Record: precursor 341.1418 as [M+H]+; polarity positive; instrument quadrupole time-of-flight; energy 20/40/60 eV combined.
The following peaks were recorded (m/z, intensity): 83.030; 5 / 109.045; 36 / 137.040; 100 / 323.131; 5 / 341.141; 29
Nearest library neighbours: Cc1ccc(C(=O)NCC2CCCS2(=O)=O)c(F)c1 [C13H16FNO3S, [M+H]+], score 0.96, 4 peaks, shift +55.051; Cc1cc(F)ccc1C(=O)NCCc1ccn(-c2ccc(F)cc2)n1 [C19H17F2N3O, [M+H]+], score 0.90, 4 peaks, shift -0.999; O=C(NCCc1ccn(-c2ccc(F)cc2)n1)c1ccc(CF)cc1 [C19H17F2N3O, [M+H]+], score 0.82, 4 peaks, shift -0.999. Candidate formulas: C17H24O5S (+0.2 ppm), C18H17FN4O2 (+2.9 ppm), C14H28O5S2 (-9.7 ppm); 59 CHNOPSFCl formulas within 10 ppm. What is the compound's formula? C18H17FN4O2. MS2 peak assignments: 323.131 C18H16FN4O+, 137.040 C8H6FO+, 109.045 C7H6F+. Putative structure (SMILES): Cc1ccc(C(=O)Nc2cccc(OCCn3cncn3)c2)cc1F. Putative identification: 3-fluoro-4-methyl-N-{3-[2-(1H-1,2,4-triazol-1-yl)ethoxy]phenyl}benzamide.
